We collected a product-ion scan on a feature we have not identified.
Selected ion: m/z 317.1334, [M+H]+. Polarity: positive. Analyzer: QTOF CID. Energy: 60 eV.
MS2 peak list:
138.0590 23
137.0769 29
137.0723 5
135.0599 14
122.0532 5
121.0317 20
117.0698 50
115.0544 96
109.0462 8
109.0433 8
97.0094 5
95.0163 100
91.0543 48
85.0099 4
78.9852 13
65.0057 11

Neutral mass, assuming [M+H]+: 317.1334 - 1.0073 = 316.1261 Da.
Accurate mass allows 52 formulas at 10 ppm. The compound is C14H21FN2O3S (+1.4 ppm, 5 rings plus double bonds).
Candidate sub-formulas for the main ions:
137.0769 C9H10F+, loss of C5H12N2O3S
117.0698 C9H9+, loss of C5H13FN2O3S
115.0544 C9H7+, loss of C5H15FN2O3S
95.0163 C2H7O2S+, loss of C12H15FN2O
91.0543 C7H7+, loss of C7H15FN2O3S; benzyl/tropylium
Fragment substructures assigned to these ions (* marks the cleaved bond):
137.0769 *CCc1ccc(F)cc1C
117.0698 *CCc1ccc(*)cc1C
115.0544 *CCc1ccc(*)cc1C
95.0163 *CS(C)(=O)=O
On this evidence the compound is 1-[2-(4-fluoro-2-methylphenyl)ethyl]-3-(1-methanesulfonylpropan-2-yl)urea (C14H21FN2O3S), SMILES Cc1cc(F)ccc1CCNC(=O)NC(C)CS(C)(=O)=O.
A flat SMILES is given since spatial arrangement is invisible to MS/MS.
